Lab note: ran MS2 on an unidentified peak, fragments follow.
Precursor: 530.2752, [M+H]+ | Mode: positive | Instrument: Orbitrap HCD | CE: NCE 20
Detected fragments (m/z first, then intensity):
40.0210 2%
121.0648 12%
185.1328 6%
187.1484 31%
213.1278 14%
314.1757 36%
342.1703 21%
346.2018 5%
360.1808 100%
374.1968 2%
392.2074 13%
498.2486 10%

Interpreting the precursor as [M+H]+ gives M = 530.2752 - 1.0073, i.e. 529.2679 Da.
Neutral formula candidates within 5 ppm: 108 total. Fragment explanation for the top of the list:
C24H36N9O3P +0.1 ppm, 97%
C25H35F4N5O3 +0.6 ppm, 89%
C22H39N7O6S -0.6 ppm, 87%
C29H39NO8 +0.7 ppm, 99%
C27H41F2NO5S +1.1 ppm, 99%
Result: C29H39NO8 (+0.7 ppm, RDBE 11). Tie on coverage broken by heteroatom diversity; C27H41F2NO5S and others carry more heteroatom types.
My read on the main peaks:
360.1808 C20H26NO5+, loss of C9H14O3
342.1703 C20H24NO4+, loss of C9H16O4
314.1757 C19H24NO3+, loss of C10H16O5
213.1278 C15H17O+, loss of C14H23NO7
187.1484 C14H19+, loss of C15H21NO8
Q: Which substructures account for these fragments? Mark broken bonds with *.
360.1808 *C1C2=C(C(=O)N(C(CCC(=O)O)C(=O)O)C2)C2(C)CCCC(C)(C)C2C1*
Spectrum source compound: C(C=CC)=CC=CC(=O)OC1C(OC)C2=C(C(=O)N(C(CCC(=O)O)C(=O)O)C2)C2(C)CCCC(C)(C)C12, C29H39NO8.
